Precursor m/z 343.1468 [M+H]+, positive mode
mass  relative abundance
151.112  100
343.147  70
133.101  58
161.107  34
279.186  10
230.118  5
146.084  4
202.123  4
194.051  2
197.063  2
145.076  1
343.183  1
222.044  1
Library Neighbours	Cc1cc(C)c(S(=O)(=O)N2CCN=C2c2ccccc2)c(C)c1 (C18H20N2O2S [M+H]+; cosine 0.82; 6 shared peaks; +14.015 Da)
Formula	C19H22N2O2S
Fragments	146.084 C9H10N2+, 133.101 C10H13+
Smiles	c1(C)c(C)cc(C)c(C)c1S(=O)(=O)n1cnc2cc(C)c(C)cc21
Instrument	Orbitrap ID-X
Collision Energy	20% (normalized)
